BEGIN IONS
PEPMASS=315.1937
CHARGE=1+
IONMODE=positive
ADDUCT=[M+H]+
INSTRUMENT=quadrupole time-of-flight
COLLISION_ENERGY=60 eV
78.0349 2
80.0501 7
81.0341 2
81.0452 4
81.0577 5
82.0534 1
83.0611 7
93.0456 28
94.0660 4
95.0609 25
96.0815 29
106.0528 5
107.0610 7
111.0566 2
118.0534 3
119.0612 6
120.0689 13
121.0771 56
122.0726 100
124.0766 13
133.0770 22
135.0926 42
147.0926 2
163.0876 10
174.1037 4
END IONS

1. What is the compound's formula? C16H22N6O
2. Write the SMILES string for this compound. Cc1cnc(NCC2CCC(=O)N(C)C2c2nccn2C)nc1
3. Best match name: (5R,6S)-1-methyl-6-(1-methyl-1H-imidazol-2-yl)-5-{[(5-methylpyrimidin-2-yl)amino]methyl}piperidin-2-one
